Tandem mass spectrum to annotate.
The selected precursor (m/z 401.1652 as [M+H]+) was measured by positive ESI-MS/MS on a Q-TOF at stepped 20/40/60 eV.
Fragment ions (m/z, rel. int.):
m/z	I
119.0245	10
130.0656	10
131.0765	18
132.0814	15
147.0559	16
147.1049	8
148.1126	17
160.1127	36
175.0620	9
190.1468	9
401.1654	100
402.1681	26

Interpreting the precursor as [M+H]+ gives M = 401.1652 - 1.0073, i.e. 400.1579 Da.
Mass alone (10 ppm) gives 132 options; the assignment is C20H24N4O3S, error +2.5 ppm, RDBE 11.
Fragment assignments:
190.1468 C12H18N2+, loss of C8H7N2O3S
160.1127 C11H14N+, loss of C9H11N3O3S
148.1126 C10H14N+, loss of C10H11N3O3S
147.0559 C8H7N2O+, loss of C12H18N2O2S
132.0814 C9H10N+, loss of C11H15N3O3S
130.0656 C9H8N+, loss of C11H17N3O3S
119.0245 C6H3N2O+, loss of C14H22N2O2S
Spectrum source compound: CCc1ccc(C2CNCCN2S(=O)(=O)c2cnc3onc(CC)c3c2)cc1, C20H24N4O3S.
